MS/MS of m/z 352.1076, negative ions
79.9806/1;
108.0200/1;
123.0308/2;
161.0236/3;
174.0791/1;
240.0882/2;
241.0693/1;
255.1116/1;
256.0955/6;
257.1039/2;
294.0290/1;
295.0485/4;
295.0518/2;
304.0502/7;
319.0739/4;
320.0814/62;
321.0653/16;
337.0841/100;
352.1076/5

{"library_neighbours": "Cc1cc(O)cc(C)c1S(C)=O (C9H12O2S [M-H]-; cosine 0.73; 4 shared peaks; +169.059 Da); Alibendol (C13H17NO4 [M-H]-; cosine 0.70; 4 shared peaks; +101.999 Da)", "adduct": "[M-H]-", "candidate_formulas": "C14H19N5O4S (-2.5 ppm), C9H22F2N3O7P (-4.2 ppm), C12H18F3N5O2S (+4.4 ppm); 41 CHNOPSFCl formulas within 5 ppm", "formula": "C14H19N5O4S", "neutral_losses": "CH3 (a methyl radical) to 337.0841, CH4O (methanol) to 320.0814", "name": "Gefapixant", "smiles": "COc1cc(C(C)C)c(Oc2cnc(N)nc2N)cc1S(N)(=O)=O", "instrument": "Orbitrap ID-X", "collision_energy": "NCE 30"}
